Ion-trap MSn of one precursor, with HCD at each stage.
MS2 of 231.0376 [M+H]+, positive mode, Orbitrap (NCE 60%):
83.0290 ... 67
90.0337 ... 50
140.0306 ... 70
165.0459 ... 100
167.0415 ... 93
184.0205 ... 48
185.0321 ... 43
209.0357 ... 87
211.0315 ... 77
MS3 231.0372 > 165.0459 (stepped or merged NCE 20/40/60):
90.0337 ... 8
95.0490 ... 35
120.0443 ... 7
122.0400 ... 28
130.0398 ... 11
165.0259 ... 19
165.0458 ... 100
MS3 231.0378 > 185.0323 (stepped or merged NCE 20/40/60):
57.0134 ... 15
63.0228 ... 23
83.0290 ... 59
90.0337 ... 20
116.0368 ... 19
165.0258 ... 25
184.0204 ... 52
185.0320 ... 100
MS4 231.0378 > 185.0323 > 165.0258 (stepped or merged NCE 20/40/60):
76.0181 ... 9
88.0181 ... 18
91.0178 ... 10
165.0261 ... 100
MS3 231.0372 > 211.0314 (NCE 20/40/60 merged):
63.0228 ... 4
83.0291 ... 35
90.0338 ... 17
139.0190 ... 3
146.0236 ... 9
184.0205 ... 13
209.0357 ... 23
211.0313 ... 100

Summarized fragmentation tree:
C9H6F3N2O2+ -(CF2O)-> C8H6FN2O+
C9H6F3N2O2+ -(CH2O2)-> C8H4F3N2+ -(FH)-> C8H3F2N2+
C9H6F3N2O2+ -(FH)-> C9H5F2N2O2+
Molecular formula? C9H5F3N2O2
Write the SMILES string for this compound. O=C(O)c1ccc2nc(C(F)(F)F)[nH]c2c1
